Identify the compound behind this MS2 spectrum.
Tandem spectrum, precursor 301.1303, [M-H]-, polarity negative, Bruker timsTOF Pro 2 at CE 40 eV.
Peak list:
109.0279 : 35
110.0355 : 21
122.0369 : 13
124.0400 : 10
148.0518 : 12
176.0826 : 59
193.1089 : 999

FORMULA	C15H18N4O3
SMILES	O=C(Cc1ccoc1)NC1CCCN(c2ncc[nH]c2=O)C1
